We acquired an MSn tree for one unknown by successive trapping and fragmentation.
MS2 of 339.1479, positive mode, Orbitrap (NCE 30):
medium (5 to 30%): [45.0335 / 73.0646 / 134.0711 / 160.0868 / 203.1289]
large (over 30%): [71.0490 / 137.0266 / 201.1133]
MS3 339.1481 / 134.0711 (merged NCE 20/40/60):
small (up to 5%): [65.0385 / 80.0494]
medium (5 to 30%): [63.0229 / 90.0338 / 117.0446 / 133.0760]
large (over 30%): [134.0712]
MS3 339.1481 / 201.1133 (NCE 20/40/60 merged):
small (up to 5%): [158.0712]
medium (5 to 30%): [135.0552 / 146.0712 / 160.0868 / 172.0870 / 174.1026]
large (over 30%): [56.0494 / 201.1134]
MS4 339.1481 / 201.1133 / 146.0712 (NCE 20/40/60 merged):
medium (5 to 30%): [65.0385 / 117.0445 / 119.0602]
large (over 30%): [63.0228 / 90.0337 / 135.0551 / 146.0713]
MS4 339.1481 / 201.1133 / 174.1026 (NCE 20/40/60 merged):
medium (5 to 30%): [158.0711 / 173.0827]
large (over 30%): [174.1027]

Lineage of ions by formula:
C15H23N4O3S+, minus C8H15NO3S gives C7H8N3+
C15H23N4O3S+, minus C4H10O3S gives C11H13N4+, minus C3H5N gives C8H8N3+
C15H23N4O3S+, minus C4H10O3S gives C11H13N4+, minus CHN gives C10H12N3+
Question: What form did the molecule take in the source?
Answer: [M+H]+
Question: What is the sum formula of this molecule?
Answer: C15H22N4O3S
Question: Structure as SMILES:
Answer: COCCCS(=O)(=O)N1CCN(c2nccc(C)c2C#N)CC1
